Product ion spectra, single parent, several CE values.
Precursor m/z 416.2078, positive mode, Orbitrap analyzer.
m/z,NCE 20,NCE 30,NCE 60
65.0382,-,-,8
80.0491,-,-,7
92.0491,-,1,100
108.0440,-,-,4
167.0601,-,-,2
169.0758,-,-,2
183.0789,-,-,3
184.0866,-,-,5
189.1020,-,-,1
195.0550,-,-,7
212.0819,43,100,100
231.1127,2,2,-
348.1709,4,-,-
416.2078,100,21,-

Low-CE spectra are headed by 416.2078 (C24H26N5O2+); high-CE spectra are headed by 212.0819 (C12H10N3O+).
Adduct: [M+H]+
Formula: C24H25N5O2
Smiles: CC(=O)N1CC(C)(C)c2ccc(NC(=O)c3cccnc3NCc3ccncc3)cc21
